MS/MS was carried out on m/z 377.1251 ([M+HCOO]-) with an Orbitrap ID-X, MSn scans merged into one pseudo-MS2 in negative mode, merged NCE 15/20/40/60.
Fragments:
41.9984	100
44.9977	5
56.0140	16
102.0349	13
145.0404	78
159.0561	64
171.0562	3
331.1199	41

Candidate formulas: C19H16N4O2 (-1.3 ppm), C13H22Cl2N6 (-4.2 ppm), C15H25Cl2F3 (-4.9 ppm); 36 CHNOPSFCl formulas within 5 ppm. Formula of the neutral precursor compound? C19H16N4O2. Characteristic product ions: 41.9984 = cyanate. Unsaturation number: 14. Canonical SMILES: CC(Cc1nc(-c2ccccc2)no1)NC(=O)c1cccc(C#N)c1.
